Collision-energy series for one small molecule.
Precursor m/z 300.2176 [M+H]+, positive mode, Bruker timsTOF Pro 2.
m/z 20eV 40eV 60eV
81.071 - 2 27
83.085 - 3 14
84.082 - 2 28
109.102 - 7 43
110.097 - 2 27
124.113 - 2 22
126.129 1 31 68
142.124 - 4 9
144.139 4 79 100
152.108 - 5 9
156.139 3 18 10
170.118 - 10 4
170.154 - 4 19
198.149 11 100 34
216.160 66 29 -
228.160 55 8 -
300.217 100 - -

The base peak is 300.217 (C16H30NO4+) when the collision energy is low and 144.139 (C8H18NO+) when it is high.
Q: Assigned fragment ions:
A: 228.160 C12H22NO3+; 216.160 C11H22NO3+; 198.149 C11H20NO2+; 170.154 C10H20NO+; 170.118 C9H16NO2+; 156.139 C9H18NO+; 144.139 C8H18NO+; 126.129 C8H16N+
Q: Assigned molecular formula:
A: C16H29NO4
Q: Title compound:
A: 1-[3-(hydroxymethyl)-3-(propan-2-yl)pyrrolidin-1-yl]-3-(oxan-4-yloxy)propan-1-one
Q: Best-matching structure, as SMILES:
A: CC(C)C1(CO)CCN(C(=O)CCOC2CCOCC2)C1
